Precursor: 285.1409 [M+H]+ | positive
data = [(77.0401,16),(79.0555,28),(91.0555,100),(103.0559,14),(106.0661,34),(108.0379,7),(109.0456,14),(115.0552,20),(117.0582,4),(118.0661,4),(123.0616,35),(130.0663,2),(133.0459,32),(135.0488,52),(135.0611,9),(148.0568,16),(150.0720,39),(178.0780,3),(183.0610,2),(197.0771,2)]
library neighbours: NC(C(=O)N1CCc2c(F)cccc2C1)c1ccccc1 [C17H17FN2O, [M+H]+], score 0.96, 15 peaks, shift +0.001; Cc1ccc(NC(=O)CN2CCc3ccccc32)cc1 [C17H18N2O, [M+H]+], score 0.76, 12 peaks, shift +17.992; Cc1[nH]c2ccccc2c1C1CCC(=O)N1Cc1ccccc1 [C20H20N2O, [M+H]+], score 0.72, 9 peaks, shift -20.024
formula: C17H17FN2O
groups: amide; primary amine; benzene ring; aryl fluoride
smiles: c12cc(F)ccc1CCN(C(=O)C(N)c1ccccc1)C2
instrument: Bruker timsTOF Pro 2
collision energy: 60 eV
